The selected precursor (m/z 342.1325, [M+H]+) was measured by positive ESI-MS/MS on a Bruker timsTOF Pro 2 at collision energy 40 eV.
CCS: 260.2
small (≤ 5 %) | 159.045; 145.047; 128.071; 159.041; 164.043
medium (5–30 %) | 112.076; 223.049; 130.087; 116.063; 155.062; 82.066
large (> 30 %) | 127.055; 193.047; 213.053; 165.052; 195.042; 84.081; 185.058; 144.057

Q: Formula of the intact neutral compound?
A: C17H18F3NO3
Q: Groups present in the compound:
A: carboxylic acid, amide, benzene ring, pyrrolidine, trifluoromethyl
Q: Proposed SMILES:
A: CC1(C(=O)O)CCN(C(=O)C2CC2c2ccc(C(F)(F)F)cc2)C1
